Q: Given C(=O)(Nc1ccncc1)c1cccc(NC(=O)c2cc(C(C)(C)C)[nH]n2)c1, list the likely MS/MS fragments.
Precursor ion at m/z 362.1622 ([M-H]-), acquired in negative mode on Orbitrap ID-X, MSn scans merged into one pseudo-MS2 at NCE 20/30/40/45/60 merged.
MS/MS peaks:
minor, <5%: 107.062 [C6H7N2-], 118.030 [C7H4NO-]
intermediate, 5-30%: 44.998, 92.051 [C6H6N-], 116.051, 119.025 [C6H3N2O-], 199.124, 319.156
dominant, >30%: 41.998 [CNO-], 123.093 [C7H11N2-], 212.083 [C12H10N3O-], 238.062 [C13H8N3O2-], 362.162 [C20H20N5O2-]
